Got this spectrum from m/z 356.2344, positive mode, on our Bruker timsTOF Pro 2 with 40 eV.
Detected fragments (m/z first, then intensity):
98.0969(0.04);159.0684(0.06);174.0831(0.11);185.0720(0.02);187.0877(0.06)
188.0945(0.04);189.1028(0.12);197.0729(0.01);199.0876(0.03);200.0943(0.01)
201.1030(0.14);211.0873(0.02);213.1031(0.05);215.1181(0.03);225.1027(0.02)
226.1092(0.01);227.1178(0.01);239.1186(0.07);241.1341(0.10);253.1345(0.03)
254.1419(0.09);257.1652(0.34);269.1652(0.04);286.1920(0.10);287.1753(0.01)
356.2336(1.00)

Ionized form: [M+H]+. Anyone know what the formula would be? C21H29N3O2. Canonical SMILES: CCCC(=O)NCC1CCCN(c2c(C)cnc3c(OC)cccc23)C1. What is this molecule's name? N-{[1-(8-methoxy-3-methylquinolin-4-yl)piperidin-3-yl]methyl}butanamide.
